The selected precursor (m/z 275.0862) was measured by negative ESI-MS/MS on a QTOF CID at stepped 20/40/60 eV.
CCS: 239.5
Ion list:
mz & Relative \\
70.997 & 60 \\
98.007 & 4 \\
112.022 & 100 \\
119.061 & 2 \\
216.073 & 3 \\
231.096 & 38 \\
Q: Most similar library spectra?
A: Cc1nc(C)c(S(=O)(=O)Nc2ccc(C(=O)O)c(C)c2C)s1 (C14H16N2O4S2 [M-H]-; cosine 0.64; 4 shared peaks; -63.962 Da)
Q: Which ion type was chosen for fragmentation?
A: [M-H]-
Q: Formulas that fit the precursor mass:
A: C14H16N2O2S (+0.8 ppm), C22H12 (-1.5 ppm), C10H19ClF2O4 (-1.9 ppm), C15H17O3P (+7.0 ppm), C16H14F2O2 (-9.8 ppm); 36 CHNOPSFCl formulas within 10 ppm
Q: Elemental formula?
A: C14H16N2O2S
Q: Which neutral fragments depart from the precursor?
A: CO2 (carbon dioxide) to 231.096
Q: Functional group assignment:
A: carboxylic acid, secondary amine, benzene ring, thiazole
Q: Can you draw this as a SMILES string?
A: Cc1nc(CNC(C)(C(=O)O)c2ccccc2)cs1
